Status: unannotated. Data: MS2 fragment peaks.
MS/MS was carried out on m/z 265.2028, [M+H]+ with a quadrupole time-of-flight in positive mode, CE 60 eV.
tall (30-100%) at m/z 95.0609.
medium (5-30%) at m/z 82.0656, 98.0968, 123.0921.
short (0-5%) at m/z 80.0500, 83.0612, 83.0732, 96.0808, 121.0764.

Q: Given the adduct [M+H]+, what is the neutral mass? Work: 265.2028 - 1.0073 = 264.1955 Da.
Formula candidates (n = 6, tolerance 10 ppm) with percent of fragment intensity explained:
C14H24N4O +1.9 ppm, 100%
C11H25FN4O2 -2.4 ppm, 14%
C12H29N2O2P -4.3 ppm, 14%
C7H21FN10 +7.8 ppm, 22%
The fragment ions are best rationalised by C14H24N4O (delta +1.9 ppm, RDBE 5).
The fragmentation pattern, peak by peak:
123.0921 C7H11N2+, loss of C7H14N2O
98.0968 C6H12N+, loss of C8H13N3O
95.0609 C5H7N2+, loss of C9H18N2O
83.0732 C5H9N+, loss of C9H16N3O
83.0612 C4H7N2+, loss of C10H18N2O
82.0656 C5H8N+, loss of C9H17N3O
80.0500 C5H6N+, loss of C9H19N3O
Which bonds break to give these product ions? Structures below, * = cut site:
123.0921 *CCCc1cn[nH]c1C
98.0968 *C1CCCNC1C
95.0609 *Cc1cn[nH]c1C
83.0732 *C1CCCNC1*
Identity: (2R,3R)-2-methyl-N-[3-(5-methyl-1H-pyrazol-4-yl)propyl]piperidine-3-carboxamide, C14H24N4O, structure Cc1[nH]ncc1CCCNC(=O)C1CCCNC1C.
